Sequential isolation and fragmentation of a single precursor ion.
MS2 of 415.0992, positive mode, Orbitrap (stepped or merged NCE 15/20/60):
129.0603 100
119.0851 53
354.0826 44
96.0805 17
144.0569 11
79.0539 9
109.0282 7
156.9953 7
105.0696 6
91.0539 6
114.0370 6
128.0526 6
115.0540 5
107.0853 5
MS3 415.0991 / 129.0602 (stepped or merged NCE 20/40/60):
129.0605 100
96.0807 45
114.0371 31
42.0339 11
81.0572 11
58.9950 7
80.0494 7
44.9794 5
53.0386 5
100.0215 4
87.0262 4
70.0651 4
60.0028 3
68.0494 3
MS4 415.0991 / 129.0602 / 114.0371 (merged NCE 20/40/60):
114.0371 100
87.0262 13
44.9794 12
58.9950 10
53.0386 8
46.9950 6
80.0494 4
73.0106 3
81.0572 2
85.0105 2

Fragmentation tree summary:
C17H23N2O6S2+, minus C11H12NO6S gives C6H11NS+, minus CH3 gives C5H8NS+
Name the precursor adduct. [M+H]+
Suggest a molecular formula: C17H22N2O6S2
Identify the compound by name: Apratastat
Tentative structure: N1(S(=O)(=O)c2ccc(OCC#CCO)cc2)CCSC(C)(C)C1C(=O)NO
